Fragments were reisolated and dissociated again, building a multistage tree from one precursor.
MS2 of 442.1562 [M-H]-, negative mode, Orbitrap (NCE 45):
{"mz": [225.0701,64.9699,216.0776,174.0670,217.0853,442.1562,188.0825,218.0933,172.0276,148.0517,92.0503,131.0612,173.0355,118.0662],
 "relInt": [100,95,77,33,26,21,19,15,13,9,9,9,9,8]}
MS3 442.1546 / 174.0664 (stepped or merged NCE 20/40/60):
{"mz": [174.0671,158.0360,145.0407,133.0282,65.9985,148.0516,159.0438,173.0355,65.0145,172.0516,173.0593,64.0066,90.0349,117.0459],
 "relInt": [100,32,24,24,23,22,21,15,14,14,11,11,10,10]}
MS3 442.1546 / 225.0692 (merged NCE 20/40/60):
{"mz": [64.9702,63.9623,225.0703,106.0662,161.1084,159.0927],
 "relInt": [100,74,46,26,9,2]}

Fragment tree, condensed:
C21H24N5O4S-, minus C11H11N3O2 gives C10H13N2O2S-
Formula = C21H25N5O4S
Name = N,N-DIMETHYL-5-{5-METHYL-4-[(4-PHENYLPIPERAZIN-1-YL)SULFONYL]FURAN-2-YL}-1H-PYRAZOLE-4-CARBOXAMIDE
Smiles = Cc1oc(-c2[nH]ncc2C(=O)N(C)C)cc1S(=O)(=O)N1CCN(c2ccccc2)CC1
